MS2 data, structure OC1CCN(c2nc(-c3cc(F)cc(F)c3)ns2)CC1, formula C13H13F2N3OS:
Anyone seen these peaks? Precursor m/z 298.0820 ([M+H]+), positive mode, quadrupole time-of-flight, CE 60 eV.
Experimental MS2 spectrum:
strong (>30%): 140.031
medium (5-30%): 113.020 [C6H3F2+] 92.050 109.076 172.003 139.023 82.065 [C5H8N+] 87.002 [C2H3N2S+] 81.045
weak (<5%): 80.050 [C5H6N+] 120.025 93.045
